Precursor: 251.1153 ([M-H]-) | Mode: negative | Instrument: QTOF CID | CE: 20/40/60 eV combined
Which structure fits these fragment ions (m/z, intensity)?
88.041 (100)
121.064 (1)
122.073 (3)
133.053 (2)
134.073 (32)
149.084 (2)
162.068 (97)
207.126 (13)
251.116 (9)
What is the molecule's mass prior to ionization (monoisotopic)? 252.1222. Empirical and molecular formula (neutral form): C11H16N4O3. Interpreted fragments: 207.126 C10H15N4O-; 162.068 C8H8N3O-; 134.073 C7H8N3-; 122.073 C6H8N3-; 88.041 C3H6NO2-. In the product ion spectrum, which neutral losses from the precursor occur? CO2 (carbon dioxide) to 207.126. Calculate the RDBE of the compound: 6. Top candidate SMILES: CN(CC(=O)O)C(=O)Cc1nc(C2CC2)nn1C.
